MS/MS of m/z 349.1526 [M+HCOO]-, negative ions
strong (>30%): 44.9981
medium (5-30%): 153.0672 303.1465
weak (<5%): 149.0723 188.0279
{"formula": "C15H20N4O3", "groups": "amide; piperidine; pyrimidine", "smiles": "NC(=O)C1CCCCN1C(=O)Cn1cnc2c(c1=O)CCC2", "instrument": "Orbitrap ID-X", "collision_energy": "NCE 15"}
